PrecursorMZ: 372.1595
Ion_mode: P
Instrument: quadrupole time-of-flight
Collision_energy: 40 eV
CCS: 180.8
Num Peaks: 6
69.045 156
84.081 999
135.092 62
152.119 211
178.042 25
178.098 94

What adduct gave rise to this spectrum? [M+H]+. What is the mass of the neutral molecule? 371.1513. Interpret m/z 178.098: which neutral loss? C10H11ClN2. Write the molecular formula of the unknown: C19H22ClN5O. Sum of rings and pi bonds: 11. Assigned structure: O=C(NCCc1c[nH]c2ccc(Cl)cc12)N1CCCCC1c1ncc[nH]1.
